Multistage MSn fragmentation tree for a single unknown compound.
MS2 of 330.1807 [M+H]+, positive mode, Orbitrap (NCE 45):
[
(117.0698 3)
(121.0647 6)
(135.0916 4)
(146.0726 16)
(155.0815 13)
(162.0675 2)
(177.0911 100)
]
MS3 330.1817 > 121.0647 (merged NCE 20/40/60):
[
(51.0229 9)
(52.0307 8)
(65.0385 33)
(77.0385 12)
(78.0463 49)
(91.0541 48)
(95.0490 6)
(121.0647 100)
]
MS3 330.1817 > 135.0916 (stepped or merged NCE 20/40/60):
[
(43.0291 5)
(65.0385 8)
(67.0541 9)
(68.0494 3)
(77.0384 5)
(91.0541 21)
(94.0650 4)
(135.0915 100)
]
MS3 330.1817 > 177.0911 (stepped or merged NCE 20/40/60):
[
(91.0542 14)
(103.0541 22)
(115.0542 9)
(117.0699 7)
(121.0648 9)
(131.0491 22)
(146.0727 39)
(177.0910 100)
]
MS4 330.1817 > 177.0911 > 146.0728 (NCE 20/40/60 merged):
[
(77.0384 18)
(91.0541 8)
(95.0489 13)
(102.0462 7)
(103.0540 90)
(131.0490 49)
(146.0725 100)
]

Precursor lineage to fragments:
C18H24N3O3+ -(C10H15N3O2)-> C8H9O+
C18H24N3O3+ -(C7H11N3O)-> C11H13O2+ -(CH3O)-> C10H10O+
Question: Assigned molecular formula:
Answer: C18H23N3O3
Question: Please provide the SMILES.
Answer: COc1cc2c(cc1OC)C(NC(=O)c1cc(C(C)C)[nH]n1)CC2
